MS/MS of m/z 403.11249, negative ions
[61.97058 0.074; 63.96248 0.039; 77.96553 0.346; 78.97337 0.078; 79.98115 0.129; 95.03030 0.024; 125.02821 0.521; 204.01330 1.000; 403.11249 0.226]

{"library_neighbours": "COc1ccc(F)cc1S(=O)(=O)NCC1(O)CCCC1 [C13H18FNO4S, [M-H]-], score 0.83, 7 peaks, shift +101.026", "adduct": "[M-H]-", "formula": "C20H21FN2O4S", "smiles": "C(=O)(NC1CC2CC1N(S(=O)(=O)c1cc(F)ccc1OC)C2)c1ccccc1", "instrument": "Orbitrap ID-X, MSn scans merged into one pseudo-MS2", "collision_energy": "NCE 20/40/45/60 merged"}
